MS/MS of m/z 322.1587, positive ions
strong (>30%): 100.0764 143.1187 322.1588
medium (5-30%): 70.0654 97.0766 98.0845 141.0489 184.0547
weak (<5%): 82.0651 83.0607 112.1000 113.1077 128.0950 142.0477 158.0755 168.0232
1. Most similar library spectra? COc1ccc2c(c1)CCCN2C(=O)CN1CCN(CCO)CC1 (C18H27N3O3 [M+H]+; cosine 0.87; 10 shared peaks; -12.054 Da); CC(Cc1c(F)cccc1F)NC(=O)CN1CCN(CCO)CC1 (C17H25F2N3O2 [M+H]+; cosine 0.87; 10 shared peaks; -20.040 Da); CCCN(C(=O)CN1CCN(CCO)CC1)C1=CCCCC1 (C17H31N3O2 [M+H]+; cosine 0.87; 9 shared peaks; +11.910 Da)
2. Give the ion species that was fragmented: [M+H]+
3. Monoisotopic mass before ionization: 321.1511
4. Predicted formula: C16H23N3O2S
5. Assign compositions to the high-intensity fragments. 143.1187 C7H15N2O+; 141.0489 C6H9N2S+; 100.0764 C5H10NO+; 98.0845 C5H10N2+; 70.0654 C4H8N+
6. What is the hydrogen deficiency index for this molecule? 7
7. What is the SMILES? O=C(CN1CCN(CCO)CC1)N1CCSc2ccccc21
8. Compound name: 1-(3,4-dihydro-2H-1,4-benzothiazin-4-yl)-2-[4-(2-hydroxyethyl)piperazin-1-yl]ethan-1-one
9. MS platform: Bruker timsTOF Pro 2
10. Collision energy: stepped 20/40/60 eV
11. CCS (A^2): 176.9
